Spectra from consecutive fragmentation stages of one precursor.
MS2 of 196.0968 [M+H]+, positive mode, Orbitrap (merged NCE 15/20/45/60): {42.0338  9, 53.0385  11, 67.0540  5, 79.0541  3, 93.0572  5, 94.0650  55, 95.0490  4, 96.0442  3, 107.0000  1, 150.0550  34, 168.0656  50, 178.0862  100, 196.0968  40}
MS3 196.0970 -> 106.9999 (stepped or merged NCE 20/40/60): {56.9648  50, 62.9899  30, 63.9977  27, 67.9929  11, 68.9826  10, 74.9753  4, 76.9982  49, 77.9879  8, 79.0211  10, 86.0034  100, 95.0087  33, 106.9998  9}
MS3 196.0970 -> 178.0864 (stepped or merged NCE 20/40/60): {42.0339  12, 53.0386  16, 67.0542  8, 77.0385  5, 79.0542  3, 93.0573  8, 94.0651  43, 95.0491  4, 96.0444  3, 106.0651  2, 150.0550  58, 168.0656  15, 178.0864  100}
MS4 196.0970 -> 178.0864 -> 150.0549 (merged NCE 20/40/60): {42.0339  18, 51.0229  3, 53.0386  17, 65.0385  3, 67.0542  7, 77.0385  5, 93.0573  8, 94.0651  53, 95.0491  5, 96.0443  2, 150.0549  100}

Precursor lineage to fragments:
C10H14NO3+ -(H2O)-> C10H12NO2+ -(C2H4)-> C8H8NO2+
{"formula": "C10H13NO3", "smiles": "c1(C(=O)O)c(C)cc(C)n(CC)c1=O"}
